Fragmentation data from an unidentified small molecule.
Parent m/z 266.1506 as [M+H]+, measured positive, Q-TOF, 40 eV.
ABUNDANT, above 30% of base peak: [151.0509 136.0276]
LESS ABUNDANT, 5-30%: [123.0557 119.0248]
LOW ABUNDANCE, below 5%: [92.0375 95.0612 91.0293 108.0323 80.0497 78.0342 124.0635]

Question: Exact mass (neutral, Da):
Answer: 265.1426
Question: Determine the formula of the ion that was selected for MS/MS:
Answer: C13H20N3O3+
Question: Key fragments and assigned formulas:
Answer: 151.0509 C7H7N2O2+, 136.0276 C6H4N2O2+, 123.0557 C6H7N2O+, 119.0248 C6H3N2O+, 92.0375 C5H4N2+
Question: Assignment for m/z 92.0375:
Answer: C5H4N2+
Question: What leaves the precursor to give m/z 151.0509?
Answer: C6H13NO
Question: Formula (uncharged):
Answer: C13H19N3O3
Question: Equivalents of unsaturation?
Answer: 6
Question: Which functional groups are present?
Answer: alcohol, methoxy, urea, pyridine
Question: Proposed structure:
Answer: COc1ncccc1NC(=O)N1CC(C(C)(C)O)C1
